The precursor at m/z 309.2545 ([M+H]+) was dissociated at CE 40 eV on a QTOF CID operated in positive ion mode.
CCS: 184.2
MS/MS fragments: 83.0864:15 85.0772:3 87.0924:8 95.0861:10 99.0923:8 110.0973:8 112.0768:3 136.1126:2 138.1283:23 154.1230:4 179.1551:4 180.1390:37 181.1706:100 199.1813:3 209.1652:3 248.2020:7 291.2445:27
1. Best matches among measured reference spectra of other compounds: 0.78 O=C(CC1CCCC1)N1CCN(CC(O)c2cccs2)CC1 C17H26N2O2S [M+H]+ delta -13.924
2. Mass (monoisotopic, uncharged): 308.2464
3. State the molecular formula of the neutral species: C18H32N2O2
4. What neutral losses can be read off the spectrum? H2O (water) to 291.2445
5. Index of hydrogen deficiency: 4
6. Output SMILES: O=C(CC1CCCC1)N1CCN(CC2(O)CCCCC2)CC1
